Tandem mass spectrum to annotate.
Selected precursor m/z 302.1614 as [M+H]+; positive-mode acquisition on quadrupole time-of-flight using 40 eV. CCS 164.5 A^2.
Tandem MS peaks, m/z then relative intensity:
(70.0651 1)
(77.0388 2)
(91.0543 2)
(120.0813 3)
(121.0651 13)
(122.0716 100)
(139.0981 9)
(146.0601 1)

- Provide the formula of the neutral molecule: C15H19N5O2
- Does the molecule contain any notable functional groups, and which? alcohol, urea, benzene ring
- Write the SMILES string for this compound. O=C(NCc1cccc(CO)c1)NC1CCCn2ncnc21
- Title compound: 1-{[3-(hydroxymethyl)phenyl]methyl}-3-{5H,6H,7H,8H-[1,2,4]triazolo[1,5-a]pyridin-8-yl}urea
